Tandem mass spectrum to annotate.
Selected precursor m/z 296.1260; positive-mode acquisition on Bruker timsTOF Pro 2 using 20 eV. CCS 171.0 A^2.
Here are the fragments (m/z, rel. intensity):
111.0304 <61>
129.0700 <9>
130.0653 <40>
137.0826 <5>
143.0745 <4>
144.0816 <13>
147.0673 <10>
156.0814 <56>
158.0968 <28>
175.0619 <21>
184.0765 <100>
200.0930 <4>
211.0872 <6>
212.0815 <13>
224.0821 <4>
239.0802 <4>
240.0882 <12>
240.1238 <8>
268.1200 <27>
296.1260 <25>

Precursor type [M+H]+; M(neutral) = 296.1260 - 1.0073 = 295.1187 Da.
Exam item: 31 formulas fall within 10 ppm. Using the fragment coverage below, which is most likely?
C14H13N7O +1.9 ppm, 99%
C11H14FN7O2 -2.0 ppm, 94%
C12H18N5O2P -3.7 ppm, 91%
On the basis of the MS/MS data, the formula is C14H13N7O (+1.9 ppm; 12 rings and double bonds).
How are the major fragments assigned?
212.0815 C12H10N3O+, loss of C2H4N4
111.0304 C3H3N4O+, loss of C11H11N3
Fragment-to-structure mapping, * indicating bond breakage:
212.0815 *C(=O)c1nnn(-c2ccccc2)c1C1CC1
111.0304 *C(=O)Nc1nnc[nH]1
Answer: C14H13N7O, O=C(Nc1nnc[nH]1)c1nnn(-c2ccccc2)c1C1CC1
